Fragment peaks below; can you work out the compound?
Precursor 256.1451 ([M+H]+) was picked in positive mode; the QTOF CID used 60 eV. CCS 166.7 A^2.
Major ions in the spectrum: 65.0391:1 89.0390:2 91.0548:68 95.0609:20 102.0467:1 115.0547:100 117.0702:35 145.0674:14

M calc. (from [M+H]+): 256.1451 - 1.0073 = 255.1378 Da
formula_candidates=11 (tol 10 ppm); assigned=C15H17N3O; error=+2.6 ppm; rdbe=9
Assigned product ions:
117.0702 C9H9+, loss of C6H9N3O
115.0547 C9H7+, loss of C6H11N3O
95.0609 C5H7N2+, loss of C10H11NO
91.0548 C7H7+, loss of C8H11N3O; benzyl/tropylium
Assign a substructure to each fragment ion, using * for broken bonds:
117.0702 *c1ccc2c(c1)CCC2
115.0547 *c1ccc2c(c1)CCC2
95.0609 *C(C)c1ncc[nH]1
It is N-[1-(1H-imidazol-2-yl)ethyl]-2,3-dihydro-1H-indene-5-carboxamide, C15H17N3O; SMILES string N(C(=O)c1ccc2c(c1)CCC2)C(C)c1ncc[nH]1.
